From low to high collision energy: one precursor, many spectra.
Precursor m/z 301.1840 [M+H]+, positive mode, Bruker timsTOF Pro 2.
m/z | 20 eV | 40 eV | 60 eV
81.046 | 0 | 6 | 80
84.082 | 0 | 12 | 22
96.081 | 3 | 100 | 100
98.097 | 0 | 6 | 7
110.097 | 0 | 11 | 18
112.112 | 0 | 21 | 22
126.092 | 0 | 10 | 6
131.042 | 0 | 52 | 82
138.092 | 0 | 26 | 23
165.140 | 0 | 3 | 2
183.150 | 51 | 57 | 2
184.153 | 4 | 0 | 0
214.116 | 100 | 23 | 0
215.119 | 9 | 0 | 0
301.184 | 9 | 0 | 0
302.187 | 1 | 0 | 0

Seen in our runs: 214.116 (C10H14F2N3+) tops the low-energy scan, 96.081 (C6H10N+) tops the high-energy scan.
1. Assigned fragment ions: 214.116 C10H14F2N3+, 183.150 C10H19N2O+, 138.092 C8H12NO+, 131.042 C5H5F2N2+, 126.092 C7H12NO+, 112.112 C7H14N+, 110.097 C7H12N+, 96.081 C6H10N+
2. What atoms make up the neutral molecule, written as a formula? C14H22F2N4O
3. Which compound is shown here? 2-(1-{[1-(difluoromethyl)-1H-imidazol-2-yl]methyl}piperidin-2-yl)-N-ethylacetamide
4. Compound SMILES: CCNC(=O)CC1CCCCN1Cc1nccn1C(F)F
